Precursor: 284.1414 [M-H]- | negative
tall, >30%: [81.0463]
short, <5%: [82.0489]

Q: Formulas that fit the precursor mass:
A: C9H19N9S (+0.9 ppm), C16H19N3O2 (+3.3 ppm), C13H23ClF3N (+5.5 ppm), C8H24ClN7S (-5.5 ppm), C8H23N5O4S (+5.6 ppm); 20 CHNOPSFCl formulas within 10 ppm
Q: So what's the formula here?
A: C16H19N3O2
Q: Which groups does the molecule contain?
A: amide; benzene ring; pyrazole
Q: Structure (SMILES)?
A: O=C(Cc1ccn[nH]1)NCC1CCOC1c1ccccc1
Q: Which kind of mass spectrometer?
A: Bruker timsTOF Pro 2
Q: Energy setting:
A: 60 eV
Q: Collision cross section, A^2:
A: 169.7
